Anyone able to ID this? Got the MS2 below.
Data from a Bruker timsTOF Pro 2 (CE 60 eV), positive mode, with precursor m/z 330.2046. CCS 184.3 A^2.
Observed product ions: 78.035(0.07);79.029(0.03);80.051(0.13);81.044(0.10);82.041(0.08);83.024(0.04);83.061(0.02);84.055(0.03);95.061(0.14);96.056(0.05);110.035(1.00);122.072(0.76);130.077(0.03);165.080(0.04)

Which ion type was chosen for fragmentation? [M+H]+
Major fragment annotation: 122.072 C6H8N3+, 110.035 C4H4N3O+, 95.061 C5H7N2+
Label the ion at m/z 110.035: C4H4N3O+
Fragment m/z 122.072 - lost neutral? C10H16N4O
Candidate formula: C16H23N7O
Give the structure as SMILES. C1CCCCC1n1nccc1NC(=O)NCCNc1ncccn1
